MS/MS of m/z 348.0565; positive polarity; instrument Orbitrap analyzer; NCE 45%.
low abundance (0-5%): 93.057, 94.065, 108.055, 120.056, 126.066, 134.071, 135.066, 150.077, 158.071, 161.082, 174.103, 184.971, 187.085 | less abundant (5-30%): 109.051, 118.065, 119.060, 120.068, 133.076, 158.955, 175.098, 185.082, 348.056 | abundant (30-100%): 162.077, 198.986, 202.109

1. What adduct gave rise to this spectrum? [M+H]+
2. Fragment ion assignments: 202.109 C10H12N5+; 198.986 C7H8BrN2+; 162.077 C7H8N5+
3. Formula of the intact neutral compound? C13H14BrN7
4. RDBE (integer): 10
5. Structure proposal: n1(CC2CN(c3cc(C)nc4ncnn34)C2)cc(Br)cn1
